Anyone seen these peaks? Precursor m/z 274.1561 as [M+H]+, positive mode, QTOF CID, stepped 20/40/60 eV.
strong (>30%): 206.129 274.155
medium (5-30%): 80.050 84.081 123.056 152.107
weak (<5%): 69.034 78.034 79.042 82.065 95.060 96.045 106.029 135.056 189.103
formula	C15H19N3O2
smiles	O=C(NC1CCN(C(=O)C2CC2)CC1)c1ccncc1
